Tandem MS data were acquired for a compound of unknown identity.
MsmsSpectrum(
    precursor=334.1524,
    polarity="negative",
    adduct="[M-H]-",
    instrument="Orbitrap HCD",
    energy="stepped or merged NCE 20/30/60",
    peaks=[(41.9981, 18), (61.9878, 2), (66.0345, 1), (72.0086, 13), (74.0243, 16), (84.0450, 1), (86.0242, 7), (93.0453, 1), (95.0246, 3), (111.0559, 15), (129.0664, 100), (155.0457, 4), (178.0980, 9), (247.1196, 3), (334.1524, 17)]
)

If [M-H]- is correct, the neutral compound is 334.1524 + 1.0073 = 335.1597 Da.
We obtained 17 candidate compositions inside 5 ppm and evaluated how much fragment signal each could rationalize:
C15H21N5O4 +1.0 ppm, 100%
C12H22FN5O5 -2.4 ppm, 98%
C10H22ClN9O2 +3.5 ppm, 99%
C13H26N3O5P -4.0 ppm, 98%
C14H26ClN3O4 -4.5 ppm, 94%
Fragment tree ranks C15H21N5O4 first (+1.0 ppm, RDBE 8).
The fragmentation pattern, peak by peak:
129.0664 C5H9N2O2-, loss of C10H11N3O2
111.0559 C5H7N2O-, loss of C10H13N3O3
74.0243 C2H4NO2-, loss of C13H16N4O2
72.0086 C2H2NO2-, loss of C13H18N4O2
41.9981 CNO-, loss of C14H20N4O3; cyanate
Confirmed: O=C(Nc1ccc(N2CCOCC2)nc1)N1CCOC(C(N)=O)C1 (C15H21N5O4).
